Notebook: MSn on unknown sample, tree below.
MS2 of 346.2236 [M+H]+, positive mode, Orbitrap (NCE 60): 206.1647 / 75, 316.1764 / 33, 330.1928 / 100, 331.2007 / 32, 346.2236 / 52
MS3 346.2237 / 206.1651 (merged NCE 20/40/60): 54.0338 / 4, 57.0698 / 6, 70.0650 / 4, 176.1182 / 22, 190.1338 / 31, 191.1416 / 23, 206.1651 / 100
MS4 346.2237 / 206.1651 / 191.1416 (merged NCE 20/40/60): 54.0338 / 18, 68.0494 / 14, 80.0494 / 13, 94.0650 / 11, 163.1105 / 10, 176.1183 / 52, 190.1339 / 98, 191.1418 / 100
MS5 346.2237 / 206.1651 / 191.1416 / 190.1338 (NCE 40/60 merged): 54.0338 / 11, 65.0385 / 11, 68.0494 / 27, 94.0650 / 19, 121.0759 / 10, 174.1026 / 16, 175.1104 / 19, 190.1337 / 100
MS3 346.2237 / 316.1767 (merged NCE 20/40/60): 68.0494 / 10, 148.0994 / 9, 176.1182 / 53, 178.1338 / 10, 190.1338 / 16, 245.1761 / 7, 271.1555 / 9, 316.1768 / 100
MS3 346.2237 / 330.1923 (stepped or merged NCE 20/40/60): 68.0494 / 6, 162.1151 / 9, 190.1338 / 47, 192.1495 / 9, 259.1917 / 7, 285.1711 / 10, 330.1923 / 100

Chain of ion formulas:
C18H28N5O2+, minus C6H8N2O2 gives C12H20N3+, minus CH3 gives C11H17N3+, minus H gives C11H16N3+
C18H28N5O2+, minus C2H6 gives C16H22N5O2+
C18H28N5O2+, minus CH4 gives C17H24N5O2+
Q: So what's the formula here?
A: C18H27N5O2
Q: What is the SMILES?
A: CC(C)c1nc(N2CCCC3(C2)NC(=O)NC3=O)cc(C(C)(C)C)n1
